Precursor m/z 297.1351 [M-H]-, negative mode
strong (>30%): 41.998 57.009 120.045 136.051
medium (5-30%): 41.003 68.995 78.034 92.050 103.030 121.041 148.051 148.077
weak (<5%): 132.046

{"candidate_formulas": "C8H22N6O4S (+0.2 ppm), C16H18N4O2 (-2.0 ppm), C15H22O6 (+2.5 ppm); 14 CHNOPSFCl formulas within 5 ppm", "formula": "C16H18N4O2", "diagnostic_ions": "41.998 = cyanate", "smiles": "O=C(CCNNC(=O)c1ccncc1)NCc1ccccc1", "name": "Nialamide", "instrument": "Orbitrap ID-X", "collision_energy": "60% (normalized)"}
